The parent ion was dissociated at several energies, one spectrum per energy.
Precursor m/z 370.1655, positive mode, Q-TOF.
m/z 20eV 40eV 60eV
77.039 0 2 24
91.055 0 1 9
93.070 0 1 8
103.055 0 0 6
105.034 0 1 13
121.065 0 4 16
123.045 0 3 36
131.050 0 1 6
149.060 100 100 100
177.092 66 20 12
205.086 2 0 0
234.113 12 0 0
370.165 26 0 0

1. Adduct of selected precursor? [M+H]+
2. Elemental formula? C21H23NO5
3. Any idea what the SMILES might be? CC(C)(C(=O)NCc1ccc2c(c1)OCCO2)c1ccc2c(c1)OCCO2
